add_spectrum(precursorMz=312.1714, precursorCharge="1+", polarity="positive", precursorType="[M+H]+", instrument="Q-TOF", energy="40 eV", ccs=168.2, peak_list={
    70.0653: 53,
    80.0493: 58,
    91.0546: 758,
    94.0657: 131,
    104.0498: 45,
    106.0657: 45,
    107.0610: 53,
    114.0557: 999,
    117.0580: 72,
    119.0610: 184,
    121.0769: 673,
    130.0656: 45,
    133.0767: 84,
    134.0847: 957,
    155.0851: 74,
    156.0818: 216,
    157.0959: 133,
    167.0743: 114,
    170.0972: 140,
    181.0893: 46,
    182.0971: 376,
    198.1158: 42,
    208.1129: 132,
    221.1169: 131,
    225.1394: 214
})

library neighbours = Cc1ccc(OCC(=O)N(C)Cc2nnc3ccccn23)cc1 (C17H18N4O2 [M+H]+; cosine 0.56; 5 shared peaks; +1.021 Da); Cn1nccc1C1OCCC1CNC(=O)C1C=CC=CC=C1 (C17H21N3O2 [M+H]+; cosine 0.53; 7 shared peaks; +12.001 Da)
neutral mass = 311.1634
candidate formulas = C11H21N9S (+0.2 ppm), C10H23ClFN7O (+1.5 ppm), C18H21N3O2 (+2.4 ppm), C13H27FNO4P (-6.6 ppm); 24 CHNOPSFCl formulas within 10 ppm
formula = C18H21N3O2
precursor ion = C18H22N3O2+
smiles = O=C1OCCN1CCN1CCn2cccc2C1c1ccccc1
name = 3-(2-{1-phenyl-1H,2H,3H,4H-pyrrolo[1,2-a]pyrazin-2-yl}ethyl)-1,3-oxazolidin-2-one
